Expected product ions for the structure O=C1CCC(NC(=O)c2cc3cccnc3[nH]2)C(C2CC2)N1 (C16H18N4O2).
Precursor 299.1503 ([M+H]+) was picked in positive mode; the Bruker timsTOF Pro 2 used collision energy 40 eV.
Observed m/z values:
MZ|Intensity [%]|Ion
145.0399|100|C8H5N2O+
117.0449|25|C7H5N2+
138.0917|9|C8H12NO+
90.0337|3|C6H4N+
110.0968|3|C7H12N+
93.0700|3|C7H9+
Ion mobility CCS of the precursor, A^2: 179.9
